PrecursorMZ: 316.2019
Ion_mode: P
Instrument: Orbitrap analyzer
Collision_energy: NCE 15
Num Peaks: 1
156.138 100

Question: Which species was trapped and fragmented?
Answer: [M+H]+
Question: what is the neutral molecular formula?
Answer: C18H25N3O2
Question: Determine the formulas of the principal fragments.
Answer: 156.138 C9H18NO+
Question: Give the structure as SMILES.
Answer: Cc1cccc(-c2nnc(C(C)N(C)CC3CCOCC3)o2)c1
Question: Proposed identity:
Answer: methyl({1-[5-(3-methylphenyl)-1,3,4-oxadiazol-2-yl]ethyl})[(oxan-4-yl)methyl]amine
